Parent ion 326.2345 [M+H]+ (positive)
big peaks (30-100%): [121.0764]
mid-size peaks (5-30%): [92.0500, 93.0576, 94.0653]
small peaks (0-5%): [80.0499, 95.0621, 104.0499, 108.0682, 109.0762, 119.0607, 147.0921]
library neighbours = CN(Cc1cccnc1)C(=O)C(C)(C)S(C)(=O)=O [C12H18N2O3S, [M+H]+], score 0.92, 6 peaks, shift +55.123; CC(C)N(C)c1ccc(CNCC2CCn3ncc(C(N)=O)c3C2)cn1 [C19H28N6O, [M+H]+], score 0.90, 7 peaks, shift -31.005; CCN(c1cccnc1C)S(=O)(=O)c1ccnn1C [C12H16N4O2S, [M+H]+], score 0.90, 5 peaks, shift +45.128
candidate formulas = C19H27N5 (+1.8 ppm), C15H33ClFN3O (-7.4 ppm), C16H31N5S (-8.6 ppm); 13 CHNOPSFCl formulas within 10 ppm
formula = C19H27N5
fragments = 121.0764 C7H9N2+; 94.0653 C6H8N+; 93.0576 C6H7N+
groups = tertiary amine, pyridine, piperidine, pyrazole
smiles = C1CC(CNc2ccnc(C)c2)C(c2ccnn2C)N(C2CC2)C1
instrument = Bruker timsTOF Pro 2
collision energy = 60 eV
ccs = 179.8
